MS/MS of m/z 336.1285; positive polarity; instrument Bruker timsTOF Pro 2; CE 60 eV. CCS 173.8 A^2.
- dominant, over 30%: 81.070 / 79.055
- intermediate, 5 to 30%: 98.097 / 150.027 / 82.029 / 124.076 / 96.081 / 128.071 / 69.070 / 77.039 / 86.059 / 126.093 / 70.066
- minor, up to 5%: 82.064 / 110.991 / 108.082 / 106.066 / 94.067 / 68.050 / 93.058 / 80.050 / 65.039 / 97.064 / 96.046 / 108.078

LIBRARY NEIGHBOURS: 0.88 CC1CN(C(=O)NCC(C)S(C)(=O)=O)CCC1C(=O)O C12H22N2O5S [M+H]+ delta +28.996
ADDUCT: [M+H]+
FORMULA: C12H16F3N5O3
FRAGMENTS: 150.027 C4H3F3N3+, 128.071 C6H10NO2+, 98.097 C6H12N+, 96.081 C6H10N+, 82.029 C4H4NO+, 81.070 C6H9+, 79.055 C6H7+, 69.070 C5H9+
NAME: 3-methyl-1-({[3-(trifluoromethyl)-1H-1,2,4-triazol-5-yl]methyl}carbamoyl)piperidine-4-carboxylic acid
SMILES: CC1CN(C(=O)NCc2nc(C(F)(F)F)n[nH]2)CCC1C(=O)O
